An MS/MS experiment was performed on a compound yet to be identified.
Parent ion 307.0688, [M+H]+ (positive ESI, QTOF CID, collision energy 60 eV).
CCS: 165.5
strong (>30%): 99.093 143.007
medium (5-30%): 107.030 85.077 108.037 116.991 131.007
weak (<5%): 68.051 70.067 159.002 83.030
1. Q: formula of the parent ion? C12H17ClFN2O2S+
2. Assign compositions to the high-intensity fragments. 108.037 C7H5F+; 107.030 C7H4F+; 99.093 C5H11N2+; 85.077 C4H9N2+; 68.051 C4H6N+
3. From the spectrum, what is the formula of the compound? C12H16ClFN2O2S
4. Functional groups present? secondary amine, sulfonamide, benzene ring, aryl fluoride, aryl chloride
5. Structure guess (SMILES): Cc1cc(S(=O)(=O)N2CCCNCC2)c(Cl)cc1F
